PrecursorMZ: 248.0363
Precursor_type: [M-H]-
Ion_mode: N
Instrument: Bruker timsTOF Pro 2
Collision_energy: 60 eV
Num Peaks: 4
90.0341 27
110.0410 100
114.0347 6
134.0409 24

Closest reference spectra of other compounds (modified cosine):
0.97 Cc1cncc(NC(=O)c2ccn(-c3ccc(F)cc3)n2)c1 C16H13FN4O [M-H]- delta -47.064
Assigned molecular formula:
C12H8FNO4
Can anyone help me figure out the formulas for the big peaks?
110.0410 C6H5FN-, 90.0341 C6H4N-
Q: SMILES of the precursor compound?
O=C(O)c1coc(C(=O)Nc2cccc(F)c2)c1
